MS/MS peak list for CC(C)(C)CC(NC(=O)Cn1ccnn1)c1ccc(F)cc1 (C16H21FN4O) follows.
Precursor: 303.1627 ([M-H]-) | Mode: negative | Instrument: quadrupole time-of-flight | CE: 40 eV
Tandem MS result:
30-100%	68.0261,95.0302,96.0819,97.0413,203.0629
5-30%	80.0509,82.0419,134.0399,148.0444,149.0281,218.1338,232.0747,249.1449
0-5%	148.0572,160.0568,162.0373,175.0678,177.1066,203.1257,219.1278
